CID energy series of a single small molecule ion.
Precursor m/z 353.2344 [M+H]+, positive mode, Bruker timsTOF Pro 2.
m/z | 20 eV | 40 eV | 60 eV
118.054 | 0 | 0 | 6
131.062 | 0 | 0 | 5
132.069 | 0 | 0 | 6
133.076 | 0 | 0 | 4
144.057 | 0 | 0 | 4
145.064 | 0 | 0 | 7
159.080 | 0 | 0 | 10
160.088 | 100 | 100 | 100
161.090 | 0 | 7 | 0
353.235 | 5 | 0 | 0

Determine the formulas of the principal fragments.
160.088 C9H10N3+
Q: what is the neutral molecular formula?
C21H28N4O
Propose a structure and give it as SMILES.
CCC(C)(O)CN(Cc1ccccc1)Cc1cnc2c(c1)c(C)nn2C
